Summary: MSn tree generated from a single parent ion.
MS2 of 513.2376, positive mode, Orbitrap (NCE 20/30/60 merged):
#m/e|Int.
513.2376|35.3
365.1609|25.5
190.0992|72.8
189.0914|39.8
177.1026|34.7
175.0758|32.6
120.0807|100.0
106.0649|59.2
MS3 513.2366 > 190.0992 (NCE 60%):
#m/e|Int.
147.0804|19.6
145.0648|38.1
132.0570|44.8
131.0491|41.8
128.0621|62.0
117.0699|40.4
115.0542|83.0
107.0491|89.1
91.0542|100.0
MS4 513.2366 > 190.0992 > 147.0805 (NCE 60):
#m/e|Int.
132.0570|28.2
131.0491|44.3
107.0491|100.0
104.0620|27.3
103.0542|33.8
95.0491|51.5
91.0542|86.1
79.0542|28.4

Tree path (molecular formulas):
C29H32F3N2O3+ -(C17H18F3N2O)-> C12H14O2+ -(C2H3O)-> C10H11O+
adduct: [M+H]+
formula: C29H31F3N2O3
smiles: CNC(=O)C(c1ccccc1)N1CCc2cc(OC)c(OC)cc2C1CCc1ccc(C(F)(F)F)cc1
name: Almorexant
